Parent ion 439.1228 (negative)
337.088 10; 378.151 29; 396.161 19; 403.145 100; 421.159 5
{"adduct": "[M+Cl]-", "candidate_formulas": "C17H31Cl2FO5 (+0.3 ppm), C24H21FN2O3 (-0.5 ppm), C16H31ClFO6P (+0.8 ppm); 74 CHNOPSFCl formulas within 5 ppm", "formula": "C24H21FN2O3", "precursor_ion": "C24H21ClFN2O3-", "fragments": "403.145 C24H20FN2O3-, 378.151 C23H21FNO3-", "class": "Benzenoids > Naphthalenes", "smiles": "O=C(Nc1cc(C#N)ccc1CCCC(=O)O)C(C)c1ccc(F)c2ccccc12", "name": "ONO-AE3-208", "instrument": "Orbitrap ID-X", "collision_energy": "15% (normalized)"}
